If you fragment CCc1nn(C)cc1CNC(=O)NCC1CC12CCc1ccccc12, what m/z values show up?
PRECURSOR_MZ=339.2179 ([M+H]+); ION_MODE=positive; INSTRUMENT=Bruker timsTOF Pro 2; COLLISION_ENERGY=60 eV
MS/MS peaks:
67.042, 4%
68.050, 3%
80.050, 5%
81.058, 3%
82.066, 9%
83.061, 14%
91.055, 3%
95.061, 26%
96.081, 3%
108.069, 8%
109.076, 14%
111.092, 24%
115.055, 11%
123.092, 100%
127.054, 4%
128.062, 15%
129.070, 24%
141.070, 4%
142.078, 6%
166.098, 23%
CCS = 176.3
